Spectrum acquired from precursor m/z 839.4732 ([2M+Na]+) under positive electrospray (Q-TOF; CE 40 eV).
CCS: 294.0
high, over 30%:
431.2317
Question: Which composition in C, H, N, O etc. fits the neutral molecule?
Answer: C25H32N2O3
Question: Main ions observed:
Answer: 431.2317 C25H32N2NaO3+
